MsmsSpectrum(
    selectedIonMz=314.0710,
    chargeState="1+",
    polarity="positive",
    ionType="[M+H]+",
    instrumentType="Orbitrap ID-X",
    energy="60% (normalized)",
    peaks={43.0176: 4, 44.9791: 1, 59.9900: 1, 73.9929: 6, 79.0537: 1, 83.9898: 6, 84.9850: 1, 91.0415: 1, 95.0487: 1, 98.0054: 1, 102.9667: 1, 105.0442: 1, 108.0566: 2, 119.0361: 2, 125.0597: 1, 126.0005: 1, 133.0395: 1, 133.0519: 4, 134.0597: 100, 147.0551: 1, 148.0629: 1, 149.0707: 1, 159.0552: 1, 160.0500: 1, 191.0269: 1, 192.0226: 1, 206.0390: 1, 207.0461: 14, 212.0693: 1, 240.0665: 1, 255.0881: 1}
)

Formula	C14H11N5O2S
Rdbe	12
Name	methyl 4-[6-(5-methyl-4-isoxazolyl)[1,2,4]triazolo[3,4-b][1,3,4]thiadiazol-3-yl]phenyl ether
Smiles	COc1ccc(-c2nnc3sc(-c4cnoc4C)nn23)cc1
